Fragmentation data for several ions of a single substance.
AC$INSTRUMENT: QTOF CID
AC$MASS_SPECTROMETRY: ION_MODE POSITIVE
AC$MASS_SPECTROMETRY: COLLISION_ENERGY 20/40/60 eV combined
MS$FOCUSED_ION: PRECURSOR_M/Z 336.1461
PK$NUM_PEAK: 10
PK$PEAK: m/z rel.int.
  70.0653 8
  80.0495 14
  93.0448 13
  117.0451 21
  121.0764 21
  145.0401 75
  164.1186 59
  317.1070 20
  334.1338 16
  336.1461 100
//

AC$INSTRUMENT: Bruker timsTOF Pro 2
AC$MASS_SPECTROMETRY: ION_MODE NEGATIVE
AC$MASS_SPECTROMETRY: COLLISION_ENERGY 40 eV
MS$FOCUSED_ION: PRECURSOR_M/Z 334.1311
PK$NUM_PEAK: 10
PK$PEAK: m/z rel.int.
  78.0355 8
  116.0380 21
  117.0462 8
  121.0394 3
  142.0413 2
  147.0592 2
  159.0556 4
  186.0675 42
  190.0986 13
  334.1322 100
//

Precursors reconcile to 335.1388 from 336.1461 as [M+H]+, 335.1384 from 334.1311 as [M-H]-.
1. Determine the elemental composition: C18H17N5O2
2. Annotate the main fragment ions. from the [M-H]- precursor, 190.0986 C10H12N3O-, 186.0675 C10H8N3O-, 117.0462 C7H5N2-, 116.0380 C7H4N2-, 78.0355 C5H4N-
3. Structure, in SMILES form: O=C(c1ccncc1)N1CCN(C(=O)c2ccc3[nH]ncc3c2)CC1
4. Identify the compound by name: 5-[4-(pyridine-4-carbonyl)piperazine-1-carbonyl]-1H-indazole
